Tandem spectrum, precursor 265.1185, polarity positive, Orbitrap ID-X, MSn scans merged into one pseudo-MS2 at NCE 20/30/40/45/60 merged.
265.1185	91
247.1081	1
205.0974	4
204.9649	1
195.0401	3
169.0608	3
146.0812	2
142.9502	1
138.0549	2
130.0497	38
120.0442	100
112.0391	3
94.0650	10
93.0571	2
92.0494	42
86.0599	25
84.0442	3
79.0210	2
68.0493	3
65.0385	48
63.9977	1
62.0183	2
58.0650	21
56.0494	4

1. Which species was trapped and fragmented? [M+H]+
2. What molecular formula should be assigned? C13H16N2O4
3. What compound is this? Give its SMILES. O=C(O)CC1COCCN1C(=O)Cc1ccncc1
